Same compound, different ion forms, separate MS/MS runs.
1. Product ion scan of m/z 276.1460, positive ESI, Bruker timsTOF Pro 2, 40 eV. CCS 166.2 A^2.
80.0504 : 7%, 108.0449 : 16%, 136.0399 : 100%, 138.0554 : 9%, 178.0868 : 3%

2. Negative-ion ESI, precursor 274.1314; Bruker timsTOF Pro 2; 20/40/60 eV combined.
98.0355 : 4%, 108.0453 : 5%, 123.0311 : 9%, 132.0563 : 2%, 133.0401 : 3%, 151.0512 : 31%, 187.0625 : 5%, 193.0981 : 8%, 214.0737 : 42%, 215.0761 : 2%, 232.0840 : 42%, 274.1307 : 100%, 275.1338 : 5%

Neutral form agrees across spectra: 275.1387 from 276.1460 as [M+H]+; 275.1387 from 274.1314 as [M-H]-.
Which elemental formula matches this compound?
C13H17N5O2
Fragment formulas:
from the [M+H]+ precursor, 178.0868 C10H12NO2+, 138.0554 C7H8NO2+, 136.0399 C7H6NO2+, 108.0449 C6H6NO+, 80.0504 C5H6N+
SMILES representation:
CCCOc1nc(C)ccc1C(=O)NCc1nnc[nH]1
Compound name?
6-methyl-2-propoxy-N-[(4H-1,2,4-triazol-3-yl)methyl]pyridine-3-carboxamide
